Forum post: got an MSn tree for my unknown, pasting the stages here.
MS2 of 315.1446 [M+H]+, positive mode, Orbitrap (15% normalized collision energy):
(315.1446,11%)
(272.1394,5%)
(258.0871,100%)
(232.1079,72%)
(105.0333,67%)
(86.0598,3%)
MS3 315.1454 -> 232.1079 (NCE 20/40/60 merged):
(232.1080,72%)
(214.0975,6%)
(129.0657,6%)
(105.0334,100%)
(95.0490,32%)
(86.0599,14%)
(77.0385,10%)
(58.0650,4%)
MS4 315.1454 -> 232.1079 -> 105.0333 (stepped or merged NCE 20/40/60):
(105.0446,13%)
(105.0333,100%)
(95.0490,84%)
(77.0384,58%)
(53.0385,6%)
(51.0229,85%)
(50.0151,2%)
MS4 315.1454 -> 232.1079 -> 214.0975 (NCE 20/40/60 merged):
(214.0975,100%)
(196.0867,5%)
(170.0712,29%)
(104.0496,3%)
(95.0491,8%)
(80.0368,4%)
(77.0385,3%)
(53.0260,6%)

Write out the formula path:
C16H19N4O3+ -(C4H5NO)-> C12H14N3O2+ -(H2O)-> C12H12N3O+
Q: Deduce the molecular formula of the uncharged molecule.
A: C16H18N4O3
Q: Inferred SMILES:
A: O=C(NC1CC1)N1CCOC(c2noc(-c3ccccc3)n2)C1
